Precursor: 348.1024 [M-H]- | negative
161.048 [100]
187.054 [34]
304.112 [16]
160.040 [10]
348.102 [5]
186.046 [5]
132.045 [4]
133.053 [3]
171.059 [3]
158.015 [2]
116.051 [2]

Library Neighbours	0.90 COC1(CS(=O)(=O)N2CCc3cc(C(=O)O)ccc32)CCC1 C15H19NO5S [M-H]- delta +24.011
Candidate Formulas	C16H19N3O4S (+0.1 ppm), C15H21ClFNO5 (+1.3 ppm), C11H14F3N7O3 (-3.9 ppm), C13H26ClF2NOS2 (-4.5 ppm); 45 CHNOPSFCl formulas within 5 ppm
Formula	C16H19N3O4S
Precursor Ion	C16H18N3O4S-
Neutral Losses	CO2 (carbon dioxide) to 304.112
Groups	carboxylic acid; aniline nitrogen; sulfonamide; benzene ring; pyrazole
Smiles	CCn1nc(C)c(S(=O)(=O)N2CCc3cc(C(=O)O)ccc32)c1C
Instrument	Orbitrap ID-X
Collision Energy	NCE 30%
